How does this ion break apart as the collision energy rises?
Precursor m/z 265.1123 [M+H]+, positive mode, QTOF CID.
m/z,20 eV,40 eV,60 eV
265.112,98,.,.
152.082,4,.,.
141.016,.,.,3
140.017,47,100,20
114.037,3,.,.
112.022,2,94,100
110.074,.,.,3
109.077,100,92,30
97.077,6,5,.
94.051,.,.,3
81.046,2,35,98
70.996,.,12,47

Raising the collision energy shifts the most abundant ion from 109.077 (C6H9N2+) to 112.022 (C5H6NS+).
What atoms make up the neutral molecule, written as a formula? C12H16N4OS
Propose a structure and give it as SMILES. CCn1ccnc1CNC(=O)c1sc(C)nc1C
